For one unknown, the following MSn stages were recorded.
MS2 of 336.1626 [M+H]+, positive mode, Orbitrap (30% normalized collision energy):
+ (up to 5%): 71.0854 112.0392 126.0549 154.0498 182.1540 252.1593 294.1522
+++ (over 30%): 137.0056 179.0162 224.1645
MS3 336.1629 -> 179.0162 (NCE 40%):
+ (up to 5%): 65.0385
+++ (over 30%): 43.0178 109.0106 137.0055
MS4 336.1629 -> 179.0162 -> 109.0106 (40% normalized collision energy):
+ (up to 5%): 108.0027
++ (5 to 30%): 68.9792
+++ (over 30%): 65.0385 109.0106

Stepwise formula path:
C18H26NO3S+ -(C9H19NO)-> C9H7O2S+ -(C3H2O2)-> C6H5S+
FORMULA: C18H25NO3S
SMILES: CCCCC(CC)CN1C(=O)C(O)=C(C(C)=O)C1c1cccs1
